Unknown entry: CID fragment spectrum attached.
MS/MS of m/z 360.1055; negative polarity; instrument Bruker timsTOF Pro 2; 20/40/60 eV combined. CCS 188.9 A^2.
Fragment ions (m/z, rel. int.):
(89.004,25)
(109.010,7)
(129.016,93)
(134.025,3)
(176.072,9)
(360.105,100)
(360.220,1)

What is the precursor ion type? [M-H]-. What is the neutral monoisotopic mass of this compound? 361.1126. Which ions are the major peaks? 176.072 C10H10NO2-, 134.025 C7H4NO2-, 129.016 C6H3F2O-, 109.010 C6H2FO-, 89.004 C6HO-. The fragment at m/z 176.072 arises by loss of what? C9H6F2O2. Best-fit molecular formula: C19H17F2NO4. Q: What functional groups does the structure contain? amide; phenol; benzene ring; aryl fluoride. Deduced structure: O=C(NC(c1ccc2c(c1)OCCO2)C1CC1)c1c(O)cc(F)cc1F. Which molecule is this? N-[cyclopropyl(2,3-dihydro-1,4-benzodioxin-6-yl)methyl]-2,4-difluoro-6-hydroxybenzamide.
